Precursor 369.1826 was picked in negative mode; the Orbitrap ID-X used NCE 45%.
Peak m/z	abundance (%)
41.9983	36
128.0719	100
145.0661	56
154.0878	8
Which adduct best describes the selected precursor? [M-H]-
Mass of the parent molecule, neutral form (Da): 370.1893
Which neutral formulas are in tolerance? C21H26N2O4 (+1.7 ppm), C20H31ClO4 (-3.3 ppm), C17H30F3O3P (+3.8 ppm), C12H31N6O3PS (-4.6 ppm); 28 CHNOPSFCl formulas within 5 ppm
Candidate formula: C21H26N2O4
Assign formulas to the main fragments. 154.0878 C8H12NO2-; 145.0661 C10H9O-; 128.0719 C6H10NO2-; 41.9983 CNO-
Connectivity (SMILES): Cc1cc2occ(C(=O)NC3CC(N(CC(=O)O)CC4CC4)C3)c2cc1C
